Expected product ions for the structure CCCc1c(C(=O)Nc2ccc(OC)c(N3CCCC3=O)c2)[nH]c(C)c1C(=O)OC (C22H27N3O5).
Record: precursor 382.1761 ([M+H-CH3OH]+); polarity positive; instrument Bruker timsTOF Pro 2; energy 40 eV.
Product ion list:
strong (>30%): 176.0707 [C10H10NO2+]
medium (5-30%): 103.0530 [C8H7+] 120.0820 [C8H10N+]
weak (<5%): 93.0703 120.0786 148.0755 [C9H10NO+] 364.1613
